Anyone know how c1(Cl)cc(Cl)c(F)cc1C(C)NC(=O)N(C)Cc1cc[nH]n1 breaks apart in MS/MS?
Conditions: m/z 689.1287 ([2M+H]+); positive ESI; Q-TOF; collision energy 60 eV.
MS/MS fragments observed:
# MZ, rel. int., Annotation
81.0445, 0.348, C4H5N2+
112.0865, 1.000, C5H10N3+
112.0902, 0.144, 
CCS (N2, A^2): 233.9
